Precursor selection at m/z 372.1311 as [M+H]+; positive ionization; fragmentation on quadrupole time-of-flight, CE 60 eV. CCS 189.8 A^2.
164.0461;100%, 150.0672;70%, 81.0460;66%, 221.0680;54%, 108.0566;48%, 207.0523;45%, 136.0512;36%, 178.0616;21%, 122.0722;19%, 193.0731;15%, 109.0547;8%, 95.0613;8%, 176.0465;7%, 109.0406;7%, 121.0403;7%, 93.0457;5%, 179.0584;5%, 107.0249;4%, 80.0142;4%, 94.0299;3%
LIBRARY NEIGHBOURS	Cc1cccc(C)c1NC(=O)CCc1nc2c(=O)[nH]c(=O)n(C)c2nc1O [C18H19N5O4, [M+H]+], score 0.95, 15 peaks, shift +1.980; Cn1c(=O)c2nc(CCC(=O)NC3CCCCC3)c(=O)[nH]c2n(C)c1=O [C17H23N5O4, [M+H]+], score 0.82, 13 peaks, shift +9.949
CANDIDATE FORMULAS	C17H17N5O5 (+2.3 ppm), C11H19F2N5O7 (-3.9 ppm), C12H18ClN9O3 (+4.6 ppm), C10H19F6N5OS (+6.4 ppm), C17H22FNO5S (+9.6 ppm); 96 CHNOPSFCl formulas within 10 ppm
FORMULA	C17H17N5O5
FRAGMENTS	221.0680 C9H9N4O3+, 207.0523 C8H7N4O3+, 193.0731 C8H9N4O2+, 176.0465 C8H6N3O2+
SMILES	N(C(=O)CCc1nc2c(=O)[nH]c(=O)n(C)c2nc1O)c1ccccc1OC
